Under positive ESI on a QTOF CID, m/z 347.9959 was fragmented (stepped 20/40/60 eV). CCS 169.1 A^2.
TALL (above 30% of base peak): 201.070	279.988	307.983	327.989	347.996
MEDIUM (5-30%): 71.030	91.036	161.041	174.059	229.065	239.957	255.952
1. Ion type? [M+H]+
2. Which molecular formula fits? C12H9BrF3N3O
3. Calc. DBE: 8
4. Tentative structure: O=C(Nc1nc2cc(Br)c(F)cc2[nH]1)C1(C(F)F)CC1
